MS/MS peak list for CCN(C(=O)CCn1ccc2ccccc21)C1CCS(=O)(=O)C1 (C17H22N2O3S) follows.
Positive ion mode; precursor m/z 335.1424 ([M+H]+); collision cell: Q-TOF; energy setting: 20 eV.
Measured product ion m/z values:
130.0656:63[C9H8N+] 164.0742:38[C6H14NO2S+] 166.0701:2 172.0764:100[C11H10NO+] 218.0839:4[C9H16NO3S+] 218.0900:2 335.1426:41[C17H23N2O3S+]
Ion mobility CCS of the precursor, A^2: 171.9
